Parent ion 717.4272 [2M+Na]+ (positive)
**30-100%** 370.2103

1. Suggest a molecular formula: C19H29N3O3
2. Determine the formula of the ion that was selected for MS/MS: C38H58N6NaO6+
3. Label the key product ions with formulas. 370.2103 C19H29N3NaO3+
4. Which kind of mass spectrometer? Bruker timsTOF Pro 2
5. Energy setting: 40 eV
6. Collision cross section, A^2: 262.5
